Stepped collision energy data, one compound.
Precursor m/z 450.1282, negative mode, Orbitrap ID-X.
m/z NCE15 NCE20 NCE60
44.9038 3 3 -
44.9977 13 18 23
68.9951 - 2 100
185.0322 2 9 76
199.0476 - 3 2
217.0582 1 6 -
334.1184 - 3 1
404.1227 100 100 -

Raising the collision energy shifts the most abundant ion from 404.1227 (C20H17F3N3O3-) to 68.9951 (CF3-).
Adduct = [M+HCOO]-
Fragments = 404.1227 C20H17F3N3O3-; 68.9951 CF3-
Formula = C20H18F3N3O3
Smiles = O=C(Cn1c(C(F)(F)F)nc2ccccc21)NCc1ccc2c(c1)OCCCO2
Name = N-[(3,4-DIHYDRO-2H-1,5-BENZODIOXEPIN-7-YL)METHYL]-2-[2-(TRIFLUOROMETHYL)-1H-1,3-BENZODIAZOL-1-YL]ACETAMIDE
